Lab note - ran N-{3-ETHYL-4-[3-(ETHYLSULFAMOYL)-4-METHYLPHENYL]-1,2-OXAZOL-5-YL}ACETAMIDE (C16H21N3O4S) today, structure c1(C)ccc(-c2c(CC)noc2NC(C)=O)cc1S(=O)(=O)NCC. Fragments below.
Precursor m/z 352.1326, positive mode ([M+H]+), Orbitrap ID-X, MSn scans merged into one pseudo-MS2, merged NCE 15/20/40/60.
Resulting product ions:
143.073;47 144.081;42 156.081;38 157.089;35 158.096;40 159.104;25 176.107;32 184.076;55 293.095;87 309.127;25 310.122;100 352.132;40
